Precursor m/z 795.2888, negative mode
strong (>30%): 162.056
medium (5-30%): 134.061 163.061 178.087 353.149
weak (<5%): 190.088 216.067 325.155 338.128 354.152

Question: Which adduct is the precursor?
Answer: [2M-H]-
Question: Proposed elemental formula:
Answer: C21H22N2O6
Question: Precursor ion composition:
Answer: C42H43N4O12-
Question: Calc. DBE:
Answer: 12
Question: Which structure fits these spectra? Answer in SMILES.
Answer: COc1ccc(CNC(=O)CCN2C(=O)C(C)Oc3ccccc32)cc1C(=O)O
Question: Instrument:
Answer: Bruker timsTOF Pro 2
Question: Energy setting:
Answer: 60 eV
Question: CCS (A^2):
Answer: 264.8
